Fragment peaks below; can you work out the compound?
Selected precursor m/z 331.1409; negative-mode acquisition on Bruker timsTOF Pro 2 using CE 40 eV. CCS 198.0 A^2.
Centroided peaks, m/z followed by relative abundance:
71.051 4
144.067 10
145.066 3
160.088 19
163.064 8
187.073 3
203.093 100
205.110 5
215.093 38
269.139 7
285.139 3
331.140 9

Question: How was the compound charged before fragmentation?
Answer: [M-H]-
Question: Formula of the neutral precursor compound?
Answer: C16H20N4O4
Question: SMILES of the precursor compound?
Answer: Cc1cc(C)n2nc(C)c(C(=O)N3CCC(O)(C(=O)O)CC3)c2n1
Question: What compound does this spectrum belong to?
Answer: 4-hydroxy-1-{2,5,7-trimethylpyrazolo[1,5-a]pyrimidine-3-carbonyl}piperidine-4-carboxylic acid
